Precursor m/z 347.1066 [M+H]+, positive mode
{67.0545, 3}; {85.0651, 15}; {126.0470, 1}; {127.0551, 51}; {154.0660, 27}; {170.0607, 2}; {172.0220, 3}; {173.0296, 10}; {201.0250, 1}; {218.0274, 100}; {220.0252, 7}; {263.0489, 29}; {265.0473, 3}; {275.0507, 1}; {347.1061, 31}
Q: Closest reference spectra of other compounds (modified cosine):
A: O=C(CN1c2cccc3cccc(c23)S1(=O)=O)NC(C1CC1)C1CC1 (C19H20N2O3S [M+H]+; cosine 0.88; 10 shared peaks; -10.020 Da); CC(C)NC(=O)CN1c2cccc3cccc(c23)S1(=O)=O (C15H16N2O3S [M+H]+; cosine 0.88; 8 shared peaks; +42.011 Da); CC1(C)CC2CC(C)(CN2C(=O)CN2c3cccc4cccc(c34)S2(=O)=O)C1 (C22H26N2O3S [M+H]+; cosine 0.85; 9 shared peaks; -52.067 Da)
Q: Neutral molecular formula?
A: C17H18N2O4S
Q: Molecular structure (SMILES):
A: O=C(CN1c2cccc3cccc(c23)S1(=O)=O)NC1CCOCC1
Q: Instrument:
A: Bruker timsTOF Pro 2
Q: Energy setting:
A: 20/40/60 eV combined
Q: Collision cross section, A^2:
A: 176.3
